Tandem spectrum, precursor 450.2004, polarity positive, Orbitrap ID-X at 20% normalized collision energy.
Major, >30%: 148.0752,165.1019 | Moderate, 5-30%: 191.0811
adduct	[M+H]+
formula	C23H26F3N3O3
smiles	O=C(NCc1cc2c([nH]c1=O)CCC2)NC(c1cccc(C(F)(F)F)c1)C1CCOCC1
